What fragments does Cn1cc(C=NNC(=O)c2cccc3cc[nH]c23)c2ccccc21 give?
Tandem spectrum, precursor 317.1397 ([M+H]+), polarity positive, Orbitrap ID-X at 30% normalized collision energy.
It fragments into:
144.0441 100 C9H6NO+
157.0757 45 C10H9N2+
158.0836 4 C10H10N2+
174.1024 9 C10H12N3+
186.0660 3 C10H8N3O+
200.0816 16 C11H10N3O+
317.1391 12 C19H17N4O+
